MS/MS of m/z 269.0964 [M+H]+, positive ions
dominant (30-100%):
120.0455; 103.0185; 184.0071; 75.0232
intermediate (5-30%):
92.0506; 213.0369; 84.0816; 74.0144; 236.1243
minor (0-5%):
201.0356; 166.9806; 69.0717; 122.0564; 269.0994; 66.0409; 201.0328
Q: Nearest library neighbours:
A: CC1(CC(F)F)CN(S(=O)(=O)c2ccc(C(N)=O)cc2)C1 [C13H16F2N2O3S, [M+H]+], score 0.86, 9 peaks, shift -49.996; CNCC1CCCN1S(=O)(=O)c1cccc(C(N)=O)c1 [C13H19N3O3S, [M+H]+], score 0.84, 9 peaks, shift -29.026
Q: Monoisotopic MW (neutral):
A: 268.0882
Q: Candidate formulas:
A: C9H17FN2O4S (-0.7 ppm), C12H16N2O3S (+3.6 ppm), C8H16N2O8 (-5.8 ppm), C14H14F2O3 (-7.4 ppm), C9H20N2O3S2 (-9.0 ppm); 29 CHNOPSFCl formulas within 10 ppm
Q: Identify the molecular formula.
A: C12H16N2O3S
Q: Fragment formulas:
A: 184.0071 C7H6NO3S+, 120.0455 C7H6NO+, 103.0185 C7H3O+, 92.0506 C6H6N+, 75.0232 C6H3+
Q: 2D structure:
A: CC1CC1CNS(=O)(=O)c1cccc(C(N)=O)c1
Q: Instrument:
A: Bruker timsTOF Pro 2
Q: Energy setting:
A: 20/40/60 eV combined
Q: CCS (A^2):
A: 161.2
